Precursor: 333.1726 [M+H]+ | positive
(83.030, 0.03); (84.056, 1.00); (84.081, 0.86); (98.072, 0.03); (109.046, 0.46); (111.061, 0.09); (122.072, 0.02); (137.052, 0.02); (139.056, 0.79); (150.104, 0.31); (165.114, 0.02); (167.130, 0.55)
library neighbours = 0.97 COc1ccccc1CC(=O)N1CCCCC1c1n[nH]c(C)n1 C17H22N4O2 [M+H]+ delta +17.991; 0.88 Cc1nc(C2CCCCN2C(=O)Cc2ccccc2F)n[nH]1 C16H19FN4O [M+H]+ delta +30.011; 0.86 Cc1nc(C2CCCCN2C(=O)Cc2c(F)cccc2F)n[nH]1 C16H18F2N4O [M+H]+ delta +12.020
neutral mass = 332.1649
formula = C17H21FN4O2
fragments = 139.056 C8H8FO+, 111.061 C7H8F+, 109.046 C7H6F+, 84.081 C5H10N+, 84.056 C3H6N3+, 83.030 C5H4F+
smiles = COc1ccc(F)cc1CC(=O)N1CCCCC1c1n[nH]c(C)n1
instrument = Bruker timsTOF Pro 2
collision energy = 40 eV
ccs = 175.7
